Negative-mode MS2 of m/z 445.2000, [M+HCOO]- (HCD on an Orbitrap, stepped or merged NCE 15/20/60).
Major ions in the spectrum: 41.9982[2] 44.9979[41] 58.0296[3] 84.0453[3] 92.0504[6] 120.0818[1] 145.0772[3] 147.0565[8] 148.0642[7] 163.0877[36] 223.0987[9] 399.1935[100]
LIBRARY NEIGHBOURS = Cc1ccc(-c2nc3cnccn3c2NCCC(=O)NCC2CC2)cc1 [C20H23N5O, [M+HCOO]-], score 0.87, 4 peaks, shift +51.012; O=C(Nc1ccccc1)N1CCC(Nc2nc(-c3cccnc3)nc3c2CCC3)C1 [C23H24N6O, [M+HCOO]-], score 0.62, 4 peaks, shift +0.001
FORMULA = C23H24N6O
FRAGMENTS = 399.1935 C23H23N6O-, 223.0987 C13H11N4-, 163.0877 C9H11N2O-, 148.0642 C8H8N2O-, 147.0565 C8H7N2O-, 92.0504 C6H6N-
SMILES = Cc1ccc(-c2nc3cnccn3c2NCCC(=O)NC(C)c2ccccn2)cc1
